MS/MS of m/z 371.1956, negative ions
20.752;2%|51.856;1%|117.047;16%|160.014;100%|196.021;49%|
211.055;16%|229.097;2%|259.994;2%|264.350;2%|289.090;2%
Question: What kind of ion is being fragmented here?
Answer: [M-H]-
Question: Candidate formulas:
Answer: C19H27F3N2O2 (+1.1 ppm), C17H32F3O3P (-3.3 ppm), C14H28ClF3N6 (+3.4 ppm), C16H34ClFN2O2S (+4.1 ppm), C22H24N6 (-9.0 ppm); 56 CHNOPSFCl formulas within 10 ppm
Question: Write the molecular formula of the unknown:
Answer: C19H27F3N2O2
Question: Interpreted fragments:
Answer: 196.021 C9H4F2NO2-, 160.014 C7H3F3O-
Question: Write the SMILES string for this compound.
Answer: CCC1CCCN(C(C)(C)CNC(=O)c2cc(O)ccc2C(F)(F)F)C1
Question: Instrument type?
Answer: Bruker timsTOF Pro 2
Question: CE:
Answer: 60 eV
Question: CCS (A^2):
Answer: 206.9
